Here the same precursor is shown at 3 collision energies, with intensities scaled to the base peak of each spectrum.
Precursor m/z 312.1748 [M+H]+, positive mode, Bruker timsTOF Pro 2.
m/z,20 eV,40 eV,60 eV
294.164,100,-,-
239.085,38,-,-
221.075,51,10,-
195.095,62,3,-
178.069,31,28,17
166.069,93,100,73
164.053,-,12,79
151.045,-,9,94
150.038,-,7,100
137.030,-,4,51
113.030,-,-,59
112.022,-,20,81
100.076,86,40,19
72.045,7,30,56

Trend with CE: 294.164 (C15H24N3OS+) dominant early, 150.038 (C8H8NS+) dominant late.
Top-ranked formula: C15H25N3O2S. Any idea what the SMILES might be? n1c(C)csc1CC1(O)CCN(C(=O)N(CC)CC)CC1. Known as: N,N-diethyl-4-hydroxy-4-[(4-methyl-1,3-thiazol-2-yl)methyl]piperidine-1-carboxamide.
